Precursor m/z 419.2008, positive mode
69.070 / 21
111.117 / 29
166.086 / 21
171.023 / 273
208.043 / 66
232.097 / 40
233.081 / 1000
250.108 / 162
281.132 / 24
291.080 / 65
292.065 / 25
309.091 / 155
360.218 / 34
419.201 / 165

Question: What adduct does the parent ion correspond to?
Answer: [M+H]+
Question: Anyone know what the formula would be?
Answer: C22H30N2O4S
Question: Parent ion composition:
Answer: C22H31N2O4S+
Question: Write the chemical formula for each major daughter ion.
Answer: 250.108 C13H16NO4+, 233.081 C13H13O4+, 232.097 C13H14NO3+, 208.043 C10H10NO2S+, 171.023 C6H7N2O2S+
Question: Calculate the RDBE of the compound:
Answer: 9
Question: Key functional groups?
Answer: ester; methoxy; benzene ring
Question: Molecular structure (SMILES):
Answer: O=C(OC1CCC(C)C(C)C1)C1=C(C)NC(=S)NC1c1cc(OC)ccc1OC
Question: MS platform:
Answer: Orbitrap ID-X
Question: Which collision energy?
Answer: NCE 20%
